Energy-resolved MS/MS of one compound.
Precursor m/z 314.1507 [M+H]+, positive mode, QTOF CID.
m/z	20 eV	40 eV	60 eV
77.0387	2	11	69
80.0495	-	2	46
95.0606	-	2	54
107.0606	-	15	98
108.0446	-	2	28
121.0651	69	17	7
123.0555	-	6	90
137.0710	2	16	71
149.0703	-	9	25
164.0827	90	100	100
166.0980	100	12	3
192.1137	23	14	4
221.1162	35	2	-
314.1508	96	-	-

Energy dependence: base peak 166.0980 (C8H12N3O+) at low CE -> 164.0827 (C8H10N3O+) at high CE.
Which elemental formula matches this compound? C17H19N3O3
SMILES: CC(Oc1ccccc1)C(=O)N1CCc2c(ncn(C)c2=O)C1
